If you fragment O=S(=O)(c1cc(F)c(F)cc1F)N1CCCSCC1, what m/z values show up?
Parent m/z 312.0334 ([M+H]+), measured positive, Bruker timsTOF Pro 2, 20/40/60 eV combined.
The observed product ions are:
mass_to_charge <- c(68.050, 69.058, 71.073, 88.022, 116.054, 117.061, 180.015, 312.034)
abundance <- c(38, 55, 31, 16, 33, 100, 10, 69)
Collision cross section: 156.0
